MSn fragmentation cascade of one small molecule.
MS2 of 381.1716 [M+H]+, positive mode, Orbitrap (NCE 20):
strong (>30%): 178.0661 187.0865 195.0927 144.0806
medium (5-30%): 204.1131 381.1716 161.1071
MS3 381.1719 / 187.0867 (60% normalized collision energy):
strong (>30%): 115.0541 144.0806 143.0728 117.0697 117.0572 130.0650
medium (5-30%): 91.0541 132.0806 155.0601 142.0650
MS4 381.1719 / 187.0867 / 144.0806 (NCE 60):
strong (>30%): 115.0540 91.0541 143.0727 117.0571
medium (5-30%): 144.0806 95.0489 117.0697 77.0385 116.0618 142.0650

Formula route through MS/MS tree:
C21H22FN4O2+, minus C10H11FN2O gives C11H11N2O+, minus CHNO gives C10H10N+
Assigned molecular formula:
C21H21FN4O2
Write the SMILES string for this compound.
C1C(=O)N(c2ccc(F)cc2)CC1NC(=O)NCCc1c[nH]c2ccccc12
